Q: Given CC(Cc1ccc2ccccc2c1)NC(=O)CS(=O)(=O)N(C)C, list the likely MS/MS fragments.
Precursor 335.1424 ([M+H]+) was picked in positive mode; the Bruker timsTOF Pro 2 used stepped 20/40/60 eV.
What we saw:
```text
115.0545: 9
128.0627: 6
141.0704: 100
154.0780: 3
169.1017: 57
```
Ion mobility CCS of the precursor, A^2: 174.6
